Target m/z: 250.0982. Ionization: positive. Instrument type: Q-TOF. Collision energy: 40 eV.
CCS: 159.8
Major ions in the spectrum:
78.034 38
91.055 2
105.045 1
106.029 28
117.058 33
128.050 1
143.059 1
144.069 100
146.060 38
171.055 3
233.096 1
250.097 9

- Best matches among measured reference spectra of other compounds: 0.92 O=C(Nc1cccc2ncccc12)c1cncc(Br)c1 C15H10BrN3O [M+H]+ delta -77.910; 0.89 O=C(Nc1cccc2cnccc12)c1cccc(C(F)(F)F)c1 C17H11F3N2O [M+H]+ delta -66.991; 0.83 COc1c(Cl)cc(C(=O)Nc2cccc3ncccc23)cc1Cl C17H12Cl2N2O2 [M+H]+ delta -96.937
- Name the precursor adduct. [M+H]+
- Possible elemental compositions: C15H11N3O (+2.9 ppm), C14H16ClNO (-4.5 ppm), C9H13F2N3O3 (-6.3 ppm); 14 CHNOPSFCl formulas within 10 ppm
- Best-fit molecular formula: C15H11N3O
- Formula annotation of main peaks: 144.069 C9H8N2+; 106.029 C6H4NO+; 78.034 C5H4N+
- Canonical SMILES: O=C(Nc1cccc2ncccc12)c1cccnc1
